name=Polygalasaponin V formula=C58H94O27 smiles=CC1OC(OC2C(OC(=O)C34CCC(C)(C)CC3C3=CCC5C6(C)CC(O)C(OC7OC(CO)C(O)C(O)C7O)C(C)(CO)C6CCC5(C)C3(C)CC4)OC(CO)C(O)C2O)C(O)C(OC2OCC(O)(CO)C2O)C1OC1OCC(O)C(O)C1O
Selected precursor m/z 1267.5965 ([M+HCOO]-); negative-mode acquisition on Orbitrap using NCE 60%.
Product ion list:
strong (>30%): 71.0131 [C3H3O2-] 73.0286 [C3H5O2-] 85.0287 [C4H5O2-] 87.0083 [C3H3O3-] 89.0238 [C3H5O3-] 101.0236 [C4H5O3-] 115.0391 [C5H7O3-] 131.0341 [C5H7O4-] 143.0339 [C6H7O4-]
